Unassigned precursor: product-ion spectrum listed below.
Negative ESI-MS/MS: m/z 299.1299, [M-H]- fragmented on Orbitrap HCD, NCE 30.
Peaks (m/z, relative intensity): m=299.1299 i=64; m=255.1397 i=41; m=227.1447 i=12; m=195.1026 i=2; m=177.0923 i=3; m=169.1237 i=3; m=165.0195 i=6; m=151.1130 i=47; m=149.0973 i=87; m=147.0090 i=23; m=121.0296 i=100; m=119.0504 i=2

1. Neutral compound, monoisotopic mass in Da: 300.1362
2. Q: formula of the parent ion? C18H19O4-
3. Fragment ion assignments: 255.1397 C17H19O2-; 151.1130 C10H15O-; 149.0973 C10H13O-; 147.0090 C8H3O3-; 121.0296 C7H5O2-
4. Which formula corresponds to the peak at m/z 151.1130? C10H15O-
5. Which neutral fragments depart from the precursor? CO2 (carbon dioxide) to 255.1397
6. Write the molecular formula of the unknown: C18H20O4
7. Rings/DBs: 9
8. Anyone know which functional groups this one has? carboxylic acid; ester; benzene ring
9. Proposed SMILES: O=C(O)c1ccccc1C(=O)OC1CC2CC1C1CCCC21
